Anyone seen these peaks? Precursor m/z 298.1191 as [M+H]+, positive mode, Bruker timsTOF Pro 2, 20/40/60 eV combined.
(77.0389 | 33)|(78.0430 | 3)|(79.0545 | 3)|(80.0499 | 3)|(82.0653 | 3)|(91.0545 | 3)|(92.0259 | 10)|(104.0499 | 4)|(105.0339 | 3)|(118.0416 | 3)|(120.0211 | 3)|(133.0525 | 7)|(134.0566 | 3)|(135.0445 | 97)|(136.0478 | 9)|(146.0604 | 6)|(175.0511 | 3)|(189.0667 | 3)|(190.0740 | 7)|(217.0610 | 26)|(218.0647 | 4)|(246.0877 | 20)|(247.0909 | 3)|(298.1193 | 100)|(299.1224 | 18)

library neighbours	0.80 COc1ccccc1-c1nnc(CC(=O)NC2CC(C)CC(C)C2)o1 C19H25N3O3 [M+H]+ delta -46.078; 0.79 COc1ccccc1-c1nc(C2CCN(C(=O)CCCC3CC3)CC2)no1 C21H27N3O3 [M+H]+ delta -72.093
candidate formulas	C8H17ClFN7O2 (+0.7 ppm), C16H15N3O3 (+1.6 ppm), C14H20NO4P (-3.9 ppm), C12H21ClFNO4 (-8.4 ppm), C13H19N3O3S (-9.7 ppm); 33 CHNOPSFCl formulas within 10 ppm
formula	C16H15N3O3
diagnostic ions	77.0389 = phenyl
smiles	C1C(C#C)CN1C(=O)Cc1nnc(-c2ccccc2OC)o1
